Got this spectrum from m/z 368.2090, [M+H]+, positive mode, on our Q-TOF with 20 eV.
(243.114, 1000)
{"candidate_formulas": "C20H25N5O2 (+2.4 ppm), C12H26F5N5O2 (+2.9 ppm), C16H30FNO7 (+3.0 ppm), C14H30ClN5O4 (+8.4 ppm); 35 CHNOPSFCl formulas within 10 ppm", "formula": "C20H25N5O2", "groups": "secondary amine, benzene ring, pyrazole", "smiles": "Cc1cnn(CCNCc2cn(C)nc2-c2ccc3c(c2)OCCCO3)c1"}
